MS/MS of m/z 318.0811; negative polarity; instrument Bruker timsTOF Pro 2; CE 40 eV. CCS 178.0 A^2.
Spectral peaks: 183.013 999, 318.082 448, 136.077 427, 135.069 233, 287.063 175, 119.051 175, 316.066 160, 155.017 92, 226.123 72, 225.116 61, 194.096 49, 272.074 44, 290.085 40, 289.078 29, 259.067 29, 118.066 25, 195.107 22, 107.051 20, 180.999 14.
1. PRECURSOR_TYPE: [M-H]-
2. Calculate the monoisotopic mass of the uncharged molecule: 319.0878
3. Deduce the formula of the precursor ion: C16H16NO4S-
4. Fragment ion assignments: 183.013 C8H7O3S-, 136.077 C8H10NO-, 135.069 C8H9NO-
5. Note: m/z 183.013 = C8H7O3S-
6. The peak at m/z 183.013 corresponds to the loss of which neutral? C8H9NO
7. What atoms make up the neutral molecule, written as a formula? C16H17NO4S
8. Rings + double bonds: 9
9. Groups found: alcohol; aniline nitrogen; sulfonamide; benzene ring
10. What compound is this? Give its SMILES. c1cc2c(cc1S(=O)(=O)Nc1ccc(CCO)cc1)COC2
